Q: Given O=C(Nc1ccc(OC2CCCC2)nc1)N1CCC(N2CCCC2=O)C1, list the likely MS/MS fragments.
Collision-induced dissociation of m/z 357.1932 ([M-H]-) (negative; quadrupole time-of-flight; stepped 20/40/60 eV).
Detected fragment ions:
strong (>30%): 135.0200 [C6H3N2O2-] 357.1941 [C19H25N4O3-]
medium (5-30%): 160.0638 [C9H8N2O-] 244.1099 [C13H14N3O2-] 288.1235 [C14H16N4O3-]
weak (<5%): 84.0460 [C4H6NO-] 159.0561 [C9H7N2O-] 203.0772 204.0784 [C10H10N3O2-] 272.1411 [C15H18N3O2-]
Collision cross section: 200.5
